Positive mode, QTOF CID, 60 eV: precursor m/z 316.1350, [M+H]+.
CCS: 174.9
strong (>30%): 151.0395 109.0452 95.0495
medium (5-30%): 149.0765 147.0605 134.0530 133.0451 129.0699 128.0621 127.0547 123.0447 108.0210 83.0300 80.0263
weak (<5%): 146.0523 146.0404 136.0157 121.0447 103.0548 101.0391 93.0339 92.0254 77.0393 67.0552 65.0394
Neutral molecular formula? C18H18FNO3. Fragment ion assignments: 151.0395 C8H7O3+, 109.0452 C7H6F+, 95.0495 C6H7O+. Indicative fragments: 109.0452 = fluorobenzyl. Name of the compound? 2-[3-(3-fluorophenyl)pyrrolidine-1-carbonyl]-5-methoxyphenol. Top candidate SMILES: COc1ccc(C(=O)N2CCC(c3cccc(F)c3)C2)c(O)c1.
